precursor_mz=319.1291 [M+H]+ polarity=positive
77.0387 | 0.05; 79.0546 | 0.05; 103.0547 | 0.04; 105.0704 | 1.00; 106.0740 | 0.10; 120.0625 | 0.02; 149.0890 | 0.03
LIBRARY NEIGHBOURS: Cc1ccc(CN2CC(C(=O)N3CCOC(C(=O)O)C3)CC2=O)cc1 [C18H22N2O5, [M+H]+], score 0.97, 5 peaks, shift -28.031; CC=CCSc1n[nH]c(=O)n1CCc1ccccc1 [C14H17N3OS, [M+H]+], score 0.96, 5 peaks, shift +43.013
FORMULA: C14H20F2N2O2S
DIAGNOSTIC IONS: 77.0387 = phenyl
SMILES: C(F)(F)CN1CCN(S(=O)(=O)Cc2ccccc2C)CC1
INSTRUMENT: Bruker timsTOF Pro 2
COLLISION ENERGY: 40 eV
CCS: 168.4
